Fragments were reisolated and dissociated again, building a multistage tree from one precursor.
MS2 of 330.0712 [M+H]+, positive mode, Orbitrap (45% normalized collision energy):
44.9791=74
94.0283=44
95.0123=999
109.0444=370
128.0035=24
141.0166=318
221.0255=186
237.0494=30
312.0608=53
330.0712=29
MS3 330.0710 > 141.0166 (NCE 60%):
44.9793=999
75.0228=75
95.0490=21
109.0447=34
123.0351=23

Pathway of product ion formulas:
C16H13FN3O2S+ -(C9H7N3O2)-> C7H6FS+
formula	C16H12FN3O2S
smiles	O=C(Nc1ccc(SCc2ccccc2F)nn1)c1ccco1
